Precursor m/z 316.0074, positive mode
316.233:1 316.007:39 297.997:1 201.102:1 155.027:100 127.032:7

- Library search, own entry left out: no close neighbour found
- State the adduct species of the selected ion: [M+H]+
- Formula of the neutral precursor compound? C12H11Cl2N3OS
- Precursor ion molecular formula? C12H12Cl2N3OS+
- Peak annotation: 155.027 C6H7N2OS+, 127.032 C5H7N2S+
- Index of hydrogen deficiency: 8
- Please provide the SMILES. Cn1ccnc1SCC(=O)Nc1cc(Cl)ccc1Cl
- Instrument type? Orbitrap ID-X
- CE: NCE 20%
